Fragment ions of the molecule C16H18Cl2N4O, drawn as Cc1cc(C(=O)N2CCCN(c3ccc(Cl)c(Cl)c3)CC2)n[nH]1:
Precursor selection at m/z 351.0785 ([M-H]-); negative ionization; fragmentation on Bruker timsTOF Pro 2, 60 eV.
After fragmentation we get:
pic 66.035 intensité 17,
pic 81.046 intensité 100,
pic 114.035 intensité 9,
pic 147.996 intensité 3,
pic 150.068 intensité 11,
pic 159.969 intensité 5,
pic 183.973 intensité 20,
pic 185.988 intensité 47
